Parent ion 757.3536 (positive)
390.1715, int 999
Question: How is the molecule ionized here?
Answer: [2M+Na]+
Question: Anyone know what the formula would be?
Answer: C19H29NO4S
Question: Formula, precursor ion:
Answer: C38H58N2NaO8S2+
Question: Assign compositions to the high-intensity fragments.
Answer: 390.1715 C19H29NNaO4S+
Question: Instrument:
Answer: Bruker timsTOF Pro 2
Question: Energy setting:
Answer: 40 eV
Question: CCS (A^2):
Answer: 287.1
